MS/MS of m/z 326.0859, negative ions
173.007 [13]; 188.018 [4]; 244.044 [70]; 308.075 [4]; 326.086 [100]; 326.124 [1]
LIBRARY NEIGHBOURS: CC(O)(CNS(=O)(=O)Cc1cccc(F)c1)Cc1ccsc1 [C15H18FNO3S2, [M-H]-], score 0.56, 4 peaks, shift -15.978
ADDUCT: [M-H]-
CANDIDATE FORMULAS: C12H16F3NO6 (+0.6 ppm), C18H17NO3S (+0.8 ppm), C15H18FNO4S (-2.7 ppm), C9H17F4NO7 (-2.9 ppm), C9H18ClN5O6 (-4.2 ppm); 32 CHNOPSFCl formulas within 5 ppm
FORMULA: C15H18FNO4S
FRAGMENTS: 308.075 C15H15FNO3S-; 244.044 C13H10NO2S-
SMILES: Cc1cc(F)ccc1S(=O)(=O)NCC(C)(O)Cc1ccco1
INSTRUMENT: Orbitrap ID-X
COLLISION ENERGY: 20% (normalized)
